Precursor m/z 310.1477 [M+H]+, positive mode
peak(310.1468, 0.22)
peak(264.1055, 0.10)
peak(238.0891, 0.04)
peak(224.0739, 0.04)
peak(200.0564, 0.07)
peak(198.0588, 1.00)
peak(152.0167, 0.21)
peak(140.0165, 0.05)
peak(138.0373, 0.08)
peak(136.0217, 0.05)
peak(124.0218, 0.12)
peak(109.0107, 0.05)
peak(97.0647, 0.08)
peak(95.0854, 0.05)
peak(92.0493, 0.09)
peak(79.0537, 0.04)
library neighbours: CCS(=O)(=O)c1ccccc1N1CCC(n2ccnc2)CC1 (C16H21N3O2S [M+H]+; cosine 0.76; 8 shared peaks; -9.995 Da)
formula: C16H23NO3S
fragments: 198.0588 C9H12NO2S+, 152.0167 C7H6NOS+, 124.0218 C6H6NS+
groups: sulfone, aniline nitrogen, benzene ring, piperidine
smiles: CCS(=O)(=O)c1ccccc1N1CCC2OCCCC2C1
instrument: Bruker timsTOF Pro 2
collision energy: 40 eV
ccs: 168.5
